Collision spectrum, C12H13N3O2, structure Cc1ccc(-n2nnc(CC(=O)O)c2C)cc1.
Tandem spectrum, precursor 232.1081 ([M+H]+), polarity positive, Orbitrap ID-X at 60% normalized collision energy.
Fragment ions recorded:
[65.0383,0.025]
[91.0539,0.421] "C7H7+"
[115.0541,0.581]
[116.0494,0.024]
[116.0619,0.134]
[117.0571,0.057]
[129.0698,0.025]
[130.0651,0.036]
[131.0729,0.029]
[142.0651,0.210]
[143.0729,1.000]
[144.0808,0.030]
[156.0807,0.173]
[157.0886,0.491]
[158.0964,0.406]
[160.0757,0.029]
